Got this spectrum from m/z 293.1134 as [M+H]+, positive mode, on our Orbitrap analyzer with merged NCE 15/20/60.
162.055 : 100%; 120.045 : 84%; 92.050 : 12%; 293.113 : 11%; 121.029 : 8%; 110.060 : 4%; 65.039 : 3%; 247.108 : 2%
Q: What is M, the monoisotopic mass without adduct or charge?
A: 292.1059
Q: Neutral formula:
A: C14H16N2O5
Q: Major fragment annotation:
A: 162.055 C9H8NO2+, 120.045 C7H6NO+, 92.050 C6H6N+
Q: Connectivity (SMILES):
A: CC(=O)Nc1ccc(C(=O)N2CCOC(C(=O)O)C2)cc1
